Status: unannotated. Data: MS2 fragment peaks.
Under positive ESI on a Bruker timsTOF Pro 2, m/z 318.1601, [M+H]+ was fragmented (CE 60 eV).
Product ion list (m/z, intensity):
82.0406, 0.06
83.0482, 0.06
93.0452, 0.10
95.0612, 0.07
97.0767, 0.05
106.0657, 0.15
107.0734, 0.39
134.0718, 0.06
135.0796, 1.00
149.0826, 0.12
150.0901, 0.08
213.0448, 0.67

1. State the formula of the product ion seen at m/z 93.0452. C5H5N2+
2. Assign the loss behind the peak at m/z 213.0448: C5H15NO
3. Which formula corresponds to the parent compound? C12H23N5O3S
4. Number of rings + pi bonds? 4
5. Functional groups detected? methoxy, sulfonamide
6. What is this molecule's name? {[2-(methoxymethyl)-5H,6H,7H,8H-[1,2,4]triazolo[1,5-a]pyridin-8-yl]sulfamoyl}(methyl)(propan-2-yl)amine
7. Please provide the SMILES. COCc1nc2n(n1)CCCC2NS(=O)(=O)N(C)C(C)C
